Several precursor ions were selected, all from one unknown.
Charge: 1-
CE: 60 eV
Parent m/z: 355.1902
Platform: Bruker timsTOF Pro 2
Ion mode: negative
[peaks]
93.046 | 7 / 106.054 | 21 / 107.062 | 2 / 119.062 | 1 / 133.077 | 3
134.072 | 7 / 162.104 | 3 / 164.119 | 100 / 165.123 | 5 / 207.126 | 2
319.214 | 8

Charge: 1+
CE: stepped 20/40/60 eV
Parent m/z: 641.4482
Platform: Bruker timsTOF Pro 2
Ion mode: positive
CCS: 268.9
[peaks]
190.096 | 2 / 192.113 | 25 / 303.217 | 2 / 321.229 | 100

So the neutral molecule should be 320.2208 from 355.1902 as [M+Cl]-, 320.2205 from 641.4482 as [2M+H]+.
FORMULA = C17H28N4O2
FRAGMENTS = from the [M+Cl]- precursor, 319.214 C17H27N4O2-; 164.119 C9H14N3-; 134.072 C7H8N3-; 106.054 C6H6N2-; 93.046 C5H5N2-
SMILES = CC1CC(CNC(=O)c2c[nH]c(C3CCN(C)CC3)n2)C(C)O1
NAME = N-[(2,5-dimethyloxolan-3-yl)methyl]-2-(1-methylpiperidin-4-yl)-1H-imidazole-4-carboxamide
